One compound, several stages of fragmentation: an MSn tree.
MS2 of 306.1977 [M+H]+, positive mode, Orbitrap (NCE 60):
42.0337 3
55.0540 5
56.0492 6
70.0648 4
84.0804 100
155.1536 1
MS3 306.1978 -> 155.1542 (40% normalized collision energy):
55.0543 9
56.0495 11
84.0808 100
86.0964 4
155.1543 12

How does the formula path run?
C17H25FN3O+ -(C8H6FNO)-> C9H19N2+
Formula	C17H24FN3O
Smiles	Cc1c(F)cccc1NC(=O)N1CCC(CN2CCCC2)C1
